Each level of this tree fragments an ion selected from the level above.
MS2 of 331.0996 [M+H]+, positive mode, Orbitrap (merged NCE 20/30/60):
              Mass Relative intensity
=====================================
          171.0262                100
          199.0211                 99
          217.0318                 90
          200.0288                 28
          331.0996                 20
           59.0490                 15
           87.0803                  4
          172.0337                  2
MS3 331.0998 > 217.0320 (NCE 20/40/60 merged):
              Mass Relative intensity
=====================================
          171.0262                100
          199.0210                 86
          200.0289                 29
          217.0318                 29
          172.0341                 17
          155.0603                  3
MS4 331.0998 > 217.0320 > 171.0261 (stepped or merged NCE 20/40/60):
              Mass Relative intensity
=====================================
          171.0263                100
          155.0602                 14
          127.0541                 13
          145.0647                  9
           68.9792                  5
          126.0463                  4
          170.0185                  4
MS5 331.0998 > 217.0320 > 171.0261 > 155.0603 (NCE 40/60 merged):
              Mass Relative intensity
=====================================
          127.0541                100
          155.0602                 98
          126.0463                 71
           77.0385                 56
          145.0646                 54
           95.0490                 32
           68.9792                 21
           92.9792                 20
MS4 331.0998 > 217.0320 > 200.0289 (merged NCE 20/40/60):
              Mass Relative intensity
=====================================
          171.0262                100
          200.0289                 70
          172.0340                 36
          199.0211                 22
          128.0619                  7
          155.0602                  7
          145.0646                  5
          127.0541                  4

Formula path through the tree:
C18H19O4S+ -(C6H10O2)-> C12H9O2S+ -(CH2O2)-> C11H7S+
C18H19O4S+ -(C6H10O2)-> C12H9O2S+ -(HO)-> C12H8OS+
formula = C18H18O4S
smiles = CCOC(=O)C(C)(C)Oc1cccc2c3ccccc3[s+]([O-])c12
